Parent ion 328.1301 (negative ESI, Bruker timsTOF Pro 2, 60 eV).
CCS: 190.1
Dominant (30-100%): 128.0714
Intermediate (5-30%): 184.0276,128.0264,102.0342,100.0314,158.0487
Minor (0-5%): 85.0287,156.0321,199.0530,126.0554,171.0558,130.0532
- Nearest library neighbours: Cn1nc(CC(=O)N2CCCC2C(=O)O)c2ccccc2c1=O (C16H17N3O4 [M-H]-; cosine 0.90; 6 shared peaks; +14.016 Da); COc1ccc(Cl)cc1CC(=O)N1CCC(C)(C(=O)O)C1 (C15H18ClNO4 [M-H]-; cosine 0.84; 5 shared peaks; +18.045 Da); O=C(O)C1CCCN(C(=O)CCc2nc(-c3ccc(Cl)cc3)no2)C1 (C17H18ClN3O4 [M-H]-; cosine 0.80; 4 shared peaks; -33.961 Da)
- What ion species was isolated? [M-H]-
- Exact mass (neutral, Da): 329.1376
- Empirical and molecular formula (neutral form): C17H19N3O4
- Unsaturation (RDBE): 10
- Functional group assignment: carboxylic acid, amide, benzene ring, pyrrolidine
- Structure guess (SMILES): Cn1nc(CC(=O)N2CCC(C)(C(=O)O)C2)c2ccccc2c1=O
